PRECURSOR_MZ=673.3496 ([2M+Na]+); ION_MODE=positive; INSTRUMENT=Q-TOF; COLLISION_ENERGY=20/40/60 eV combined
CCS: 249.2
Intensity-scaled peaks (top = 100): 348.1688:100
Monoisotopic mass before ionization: 325.1790. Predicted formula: C19H23N3O2. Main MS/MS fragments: 348.1688 C19H23N3NaO2+.
